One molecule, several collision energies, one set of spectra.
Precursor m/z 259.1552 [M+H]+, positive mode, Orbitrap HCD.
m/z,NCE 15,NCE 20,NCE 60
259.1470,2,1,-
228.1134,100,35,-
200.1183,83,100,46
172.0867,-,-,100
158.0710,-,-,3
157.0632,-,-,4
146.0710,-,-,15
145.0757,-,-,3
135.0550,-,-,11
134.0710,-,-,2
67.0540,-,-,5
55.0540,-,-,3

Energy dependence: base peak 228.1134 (C13H14N3O+) at low CE -> 172.0867 (C10H10N3+) at high CE.
Fragments	228.1134 C13H14N3O+; 200.1183 C12H14N3+; 172.0867 C10H10N3+; 146.0710 C8H8N3+
Formula	C14H18N4O
Smiles	O=C(NC)C1CCCCN1c1ccc(C#N)c(C)n1
